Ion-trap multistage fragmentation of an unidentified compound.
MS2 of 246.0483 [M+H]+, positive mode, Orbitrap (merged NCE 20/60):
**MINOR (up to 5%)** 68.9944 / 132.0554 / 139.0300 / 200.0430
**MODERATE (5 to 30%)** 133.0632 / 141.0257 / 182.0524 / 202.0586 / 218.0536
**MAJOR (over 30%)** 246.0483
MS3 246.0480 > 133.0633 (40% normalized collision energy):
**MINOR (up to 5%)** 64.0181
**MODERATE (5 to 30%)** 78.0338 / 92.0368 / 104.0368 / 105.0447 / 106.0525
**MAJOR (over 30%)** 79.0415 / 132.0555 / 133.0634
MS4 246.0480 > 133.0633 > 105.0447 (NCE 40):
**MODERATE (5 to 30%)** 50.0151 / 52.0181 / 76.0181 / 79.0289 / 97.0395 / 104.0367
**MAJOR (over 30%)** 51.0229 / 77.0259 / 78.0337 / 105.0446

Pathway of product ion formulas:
C9H7F3N3O2+ -(C2F3O2)-> C7H7N3+ -(CH2N)-> C6H5N2+
Question: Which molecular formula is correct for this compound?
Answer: C9H6F3N3O2
Question: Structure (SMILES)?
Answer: Cn1c(C(F)(F)F)nc2cncc(C(=O)O)c21
